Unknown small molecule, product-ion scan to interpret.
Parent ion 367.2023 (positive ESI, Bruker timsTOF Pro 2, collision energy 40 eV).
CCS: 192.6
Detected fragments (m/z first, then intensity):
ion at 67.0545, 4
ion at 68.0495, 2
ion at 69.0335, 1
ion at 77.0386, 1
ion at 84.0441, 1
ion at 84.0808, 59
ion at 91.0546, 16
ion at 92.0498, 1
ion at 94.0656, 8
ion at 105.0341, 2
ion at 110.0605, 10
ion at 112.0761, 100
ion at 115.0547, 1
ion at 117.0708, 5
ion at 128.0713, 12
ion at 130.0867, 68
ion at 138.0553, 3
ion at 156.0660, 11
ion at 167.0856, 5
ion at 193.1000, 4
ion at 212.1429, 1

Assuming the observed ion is [M+H]+, M is 367.2023 - 1.0073 = 366.1950 Da.
Formula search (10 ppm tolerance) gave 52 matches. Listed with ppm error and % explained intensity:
C19H27FN2O4 -1.3 ppm, 98%
C22H26N2O3 +1.9 ppm, 98%
C16H27N6O2P +4.7 ppm, 98%
C19H30N2O3S -7.3 ppm, 98%
Parsimony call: C22H26N2O3 (+1.9 ppm, RDBE 11) beats C19H27FN2O4, which covers the fragments equally but needs more heteroatom kinds.
Top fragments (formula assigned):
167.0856 C13H11+, loss of C9H16N2O3
156.0660 C7H10NO3+, loss of C15H17N
130.0867 C6H12NO2+, loss of C16H15NO
128.0713 C6H10NO2+, loss of C16H17NO
112.0761 C6H10NO+, loss of C16H17NO2
110.0605 C6H8NO+, loss of C16H19NO2
94.0656 C6H8N+, loss of C16H19NO3
91.0546 C7H7+, loss of C15H20N2O3; benzyl/tropylium
84.0808 C5H10N+, loss of C17H17NO3; tetrahydropyridinium (piperidine type)
Structural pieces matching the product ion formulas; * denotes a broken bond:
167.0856 *C(c1ccccc1)c1ccccc1
156.0660 *C(=O)N1CCC(C(=O)O)CC1
130.0867 *N1CCC(C(=O)O)CC1
128.0713 *N1CCC(C(=O)O)CC1
ID: O=C(O)C1CCN(C(=O)NCCC(c2ccccc2)c2ccccc2)CC1  FORMULA: C22H26N2O3
